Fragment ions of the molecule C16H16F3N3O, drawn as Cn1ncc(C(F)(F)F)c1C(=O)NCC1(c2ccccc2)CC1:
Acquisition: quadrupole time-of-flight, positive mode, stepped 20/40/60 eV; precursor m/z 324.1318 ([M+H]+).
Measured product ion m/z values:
mass = 91.0548 131.0424 131.0864 149.0332 151.0487 177.0281 194.0545 324.1322
Relative = 0.32 0.28 0.35 0.20 0.59 0.68 0.09 1.00
Collision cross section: 169.3
